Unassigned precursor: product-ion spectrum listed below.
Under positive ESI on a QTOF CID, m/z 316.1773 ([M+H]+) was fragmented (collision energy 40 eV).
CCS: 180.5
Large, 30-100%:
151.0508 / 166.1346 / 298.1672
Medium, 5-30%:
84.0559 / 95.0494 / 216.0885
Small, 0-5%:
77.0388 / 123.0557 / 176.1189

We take [M+H]+, so the intact neutral weighs 316.1773 - 1.0073 = 315.1700 Da.
Candidate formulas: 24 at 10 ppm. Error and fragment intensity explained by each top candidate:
C8H23ClFN9O +0.7 ppm, 91%
C16H21N5O2 +1.6 ppm, 100%
C13H22FN5O3 -2.0 ppm, 91%
C14H26N3O3P -3.7 ppm, 100%
C13H25N5O2S -9.1 ppm, 91%
Candidate C16H21N5O2 preferred (+1.6 ppm, RDBE 9); candidates such as C14H26N3O3P achieve the same coverage only with more heteroatom kinds.
With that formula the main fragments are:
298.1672 C16H20N5O+, loss of water (H2O)
216.0885 C10H10N5O+, loss of C6H12O
166.1346 C9H16N3+, loss of C7H6N2O2
151.0508 C7H7N2O2+, loss of C9H15N3
84.0559 C3H6N3+, loss of C13H16N2O2
Bond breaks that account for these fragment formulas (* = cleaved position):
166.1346 *Nc1cc(C2CCCCC2)[nH]n1
151.0508 *C(=O)c1c(C)c(C)n[nH]c1=O
84.0559 *Nc1cc(*)[nH]n1
Candidate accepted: O=C(Nc1cc(C2CCCCC2)[nH]n1)c1c(C)c(C)n[nH]c1=O, C16H21N5O2.
